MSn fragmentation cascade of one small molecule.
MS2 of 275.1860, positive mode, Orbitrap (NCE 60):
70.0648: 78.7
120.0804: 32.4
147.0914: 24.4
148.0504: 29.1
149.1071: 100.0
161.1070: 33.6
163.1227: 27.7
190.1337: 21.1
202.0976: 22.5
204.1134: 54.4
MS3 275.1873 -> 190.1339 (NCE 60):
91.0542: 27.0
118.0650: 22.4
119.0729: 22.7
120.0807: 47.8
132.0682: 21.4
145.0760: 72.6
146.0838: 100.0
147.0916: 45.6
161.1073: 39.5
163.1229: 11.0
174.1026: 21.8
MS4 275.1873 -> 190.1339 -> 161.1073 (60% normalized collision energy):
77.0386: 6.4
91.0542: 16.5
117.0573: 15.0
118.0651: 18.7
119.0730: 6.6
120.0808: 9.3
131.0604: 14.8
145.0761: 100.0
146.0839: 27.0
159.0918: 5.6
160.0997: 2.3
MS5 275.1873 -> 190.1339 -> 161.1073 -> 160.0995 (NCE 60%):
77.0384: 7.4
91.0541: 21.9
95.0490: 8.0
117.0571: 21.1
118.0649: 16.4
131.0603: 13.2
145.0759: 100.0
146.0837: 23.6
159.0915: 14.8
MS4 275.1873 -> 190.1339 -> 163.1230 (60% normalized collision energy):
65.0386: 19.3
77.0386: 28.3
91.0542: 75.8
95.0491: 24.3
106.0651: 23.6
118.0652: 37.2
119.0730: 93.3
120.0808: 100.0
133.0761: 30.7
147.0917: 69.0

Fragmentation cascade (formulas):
C15H23N4O+ -(C4H7NO)-> C11H16N3+ -(CH3N)-> C10H13N2+ -(H)-> C10H12N2+
C15H23N4O+ -(C4H7NO)-> C11H16N3+ -(CHN)-> C10H15N2+
Question: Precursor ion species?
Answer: [M+H]+
Question: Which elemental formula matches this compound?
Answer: C15H22N4O
Question: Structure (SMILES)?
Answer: C=CCNC(=O)CN1CCc2ccnc(N(C)C)c2C1
